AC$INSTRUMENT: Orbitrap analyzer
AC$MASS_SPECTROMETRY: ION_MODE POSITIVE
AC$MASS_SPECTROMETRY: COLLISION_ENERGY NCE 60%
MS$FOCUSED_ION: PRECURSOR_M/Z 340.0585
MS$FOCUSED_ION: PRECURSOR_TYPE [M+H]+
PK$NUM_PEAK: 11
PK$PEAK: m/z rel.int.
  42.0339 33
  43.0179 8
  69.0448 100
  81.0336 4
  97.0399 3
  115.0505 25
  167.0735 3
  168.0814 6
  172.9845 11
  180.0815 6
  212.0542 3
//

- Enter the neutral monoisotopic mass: 339.0500
- Deduce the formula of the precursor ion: C17H14N3OS2+
- What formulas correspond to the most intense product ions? 212.0542 C13H10NS+, 180.0815 C13H10N+, 172.9845 C5H5N2OS2+, 168.0814 C12H10N+, 43.0179 C2H3O+
- Deduce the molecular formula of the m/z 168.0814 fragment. C12H10N+
- Name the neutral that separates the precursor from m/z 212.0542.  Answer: C4H4N2OS
- Anyone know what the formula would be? C17H13N3OS2
- What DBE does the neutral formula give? 13
- Functional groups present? thioether; benzene ring; indole
- Putative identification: 1-(9H-carbazol-9-yl)-2-[(5-methyl-1,3,4-thiadiazol-2-yl)sulfanyl]ethanone
- Inferred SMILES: c12ccccc1n(C(=O)CSc1nnc(C)s1)c1ccccc21
